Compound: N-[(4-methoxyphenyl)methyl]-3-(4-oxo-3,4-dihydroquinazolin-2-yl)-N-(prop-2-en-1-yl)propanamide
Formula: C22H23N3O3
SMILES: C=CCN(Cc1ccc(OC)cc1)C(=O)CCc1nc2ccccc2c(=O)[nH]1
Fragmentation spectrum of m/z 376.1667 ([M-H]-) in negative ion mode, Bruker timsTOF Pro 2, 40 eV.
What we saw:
- small peaks, up to 5%: 144.032 [C8H4N2O-], 198.043 [C11H6N2O2-]
- mid-size peaks, 5 to 30%: 146.061 [C9H8NO-], 161.084 [C10H11NO-]
- big peaks, over 30%: 171.056 [C10H7N2O-], 199.051 [C11H7N2O2-]
